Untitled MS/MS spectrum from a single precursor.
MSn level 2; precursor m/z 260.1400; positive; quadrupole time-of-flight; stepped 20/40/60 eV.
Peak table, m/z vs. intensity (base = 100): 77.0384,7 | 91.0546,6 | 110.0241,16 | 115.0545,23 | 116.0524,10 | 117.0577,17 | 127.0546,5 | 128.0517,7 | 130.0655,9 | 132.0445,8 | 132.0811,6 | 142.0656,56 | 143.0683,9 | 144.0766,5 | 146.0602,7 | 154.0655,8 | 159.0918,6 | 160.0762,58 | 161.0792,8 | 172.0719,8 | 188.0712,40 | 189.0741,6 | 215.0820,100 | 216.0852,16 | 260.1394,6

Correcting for [M+H]+, the parent compound comes out at 260.1400 - 1.0073 = 259.1327 Da.
Filtering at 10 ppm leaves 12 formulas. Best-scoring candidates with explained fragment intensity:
C9H20F3N3S -1.1 ppm, 38%
C6H19ClFN7O +1.4 ppm, 38%
C14H17N3O2 +2.5 ppm, 86%
C9H18ClN7 +5.8 ppm, 51%
C7H14FN9O +8.4 ppm, 77%
Best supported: C14H17N3O2, mass error +2.5 ppm, RDBE 8.
Fragment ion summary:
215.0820 C12H11N2O2+, loss of dimethylamine or ethylamine (C2H7N)
160.0762 C10H10NO+, loss of C4H8N2O
146.0602 C9H8NO+, loss of C5H10N2O
132.0445 C8H6NO+, loss of C6H12N2O
130.0655 C9H8N+, loss of C5H10N2O2
117.0577 C8H7N+, loss of C6H11N2O2
115.0545 C9H7+, loss of C5H11N3O2
110.0241 C5H4NO2+, loss of C9H14N2
77.0384 C6H5+, loss of C8H13N3O2; phenyl
Fragment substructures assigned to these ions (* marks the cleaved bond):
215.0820 *Cc1cccc(NC(=O)c2ncoc2C)c1
132.0445 *Cc1cccc(NC(*)=O)c1
117.0577 *CNCc1cccc(*)c1
110.0241 *C(=O)c1ncoc1C
Structure: CCNCc1cccc(NC(=O)c2ncoc2C)c1 (C14H17N3O2).
